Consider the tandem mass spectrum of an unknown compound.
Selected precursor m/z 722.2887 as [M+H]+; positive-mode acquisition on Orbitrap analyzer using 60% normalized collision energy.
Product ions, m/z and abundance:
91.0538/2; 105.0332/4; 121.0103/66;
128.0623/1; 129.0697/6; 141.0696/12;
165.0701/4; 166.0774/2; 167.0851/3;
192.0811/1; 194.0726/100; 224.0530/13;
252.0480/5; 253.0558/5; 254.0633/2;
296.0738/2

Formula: C41H43N3O7S
Groups: amide; alcohol; thioether; benzene ring
Smiles: c1cc(CO)ccc1C1CC(CSc2nc(-c3ccccc3)c(-c3ccccc3)o2)OC(c2ccc(NC(=O)CCCCCCC(=O)NO)cc2)O1
Name: Tubacin
